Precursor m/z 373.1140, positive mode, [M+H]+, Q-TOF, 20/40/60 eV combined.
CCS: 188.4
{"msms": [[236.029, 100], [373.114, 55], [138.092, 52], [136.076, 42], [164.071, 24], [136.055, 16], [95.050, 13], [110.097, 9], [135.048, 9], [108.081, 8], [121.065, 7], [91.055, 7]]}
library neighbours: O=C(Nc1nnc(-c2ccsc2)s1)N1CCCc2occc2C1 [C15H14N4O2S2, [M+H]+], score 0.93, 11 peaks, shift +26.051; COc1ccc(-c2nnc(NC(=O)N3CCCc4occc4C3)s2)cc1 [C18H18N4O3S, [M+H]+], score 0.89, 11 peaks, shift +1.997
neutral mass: 372.1056
candidate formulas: C13H12F4N8O (-0.8 ppm), C18H17FN4O2S (+3.0 ppm), C13H12N10O4 (+6.5 ppm), C19H18FN2O3P (+7.6 ppm); 129 CHNOPSFCl formulas within 10 ppm
formula: C18H17FN4O2S
rdbe: 12
groups: urea; benzene ring; furan; aryl fluoride
smiles: Cc1ccc(F)cc1-c1nnc(NC(=O)N2CCCc3occc3C2)s1
